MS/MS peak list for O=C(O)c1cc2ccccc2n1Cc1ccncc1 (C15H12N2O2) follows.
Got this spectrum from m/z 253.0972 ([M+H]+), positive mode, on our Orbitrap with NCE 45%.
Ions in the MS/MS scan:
abundant: 93.0570. less abundant: 207.0916, 234.0786, 235.0865. low abundance: 117.0570, 161.0469, 206.0838, 209.1072.
